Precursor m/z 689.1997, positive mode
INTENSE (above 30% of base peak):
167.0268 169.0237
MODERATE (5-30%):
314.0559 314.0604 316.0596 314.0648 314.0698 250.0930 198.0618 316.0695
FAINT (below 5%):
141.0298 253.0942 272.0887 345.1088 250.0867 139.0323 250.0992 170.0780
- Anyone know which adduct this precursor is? [2M+H]+
- What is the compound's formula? C15H21ClN2O3S
- Precursor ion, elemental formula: C30H43Cl2N4O6S2+
- Unsaturation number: 6
- Connectivity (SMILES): N1(C(=O)c2cc(C)c(C)cc2Cl)CCCC1CS(=O)(=O)NC
- Instrument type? Bruker timsTOF Pro 2
- Energy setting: 60 eV
- Collision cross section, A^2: 245.4
